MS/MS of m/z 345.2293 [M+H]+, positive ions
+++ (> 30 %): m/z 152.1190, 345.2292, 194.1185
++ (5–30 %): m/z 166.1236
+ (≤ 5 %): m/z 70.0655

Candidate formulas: C11H30ClFN8O (+1.5 ppm), C19H28N4O2 (+2.3 ppm), C13H30F2N4O4 (-4.3 ppm), C12H25FN10O (+6.8 ppm); 22 CHNOPSFCl formulas within 10 ppm. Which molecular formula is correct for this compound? C19H28N4O2. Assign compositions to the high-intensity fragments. 194.1185 C11H16NO2+, 166.1236 C10H16NO+, 152.1190 C8H14N3+. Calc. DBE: 8. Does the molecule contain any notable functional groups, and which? amide; pyrrolidine; pyrimidine. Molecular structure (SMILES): Cc1cc(NC(=O)C2CCCN2C(=O)C2CCCC2)nc(C(C)C)n1. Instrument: Bruker timsTOF Pro 2. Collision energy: 20 eV. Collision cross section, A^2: 191.7.
